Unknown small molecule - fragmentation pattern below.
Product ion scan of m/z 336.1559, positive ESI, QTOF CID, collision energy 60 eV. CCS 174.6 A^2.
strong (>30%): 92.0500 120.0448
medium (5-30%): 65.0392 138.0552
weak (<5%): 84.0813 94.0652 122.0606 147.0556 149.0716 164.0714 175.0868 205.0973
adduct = [M+H]+
formula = C16H21N3O5
groups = carboxylic acid; amide; pyridine; morpholine
smiles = CC(=O)N(CC(=O)O)CC1CN(C(=O)c2cncc(C)c2)CCO1
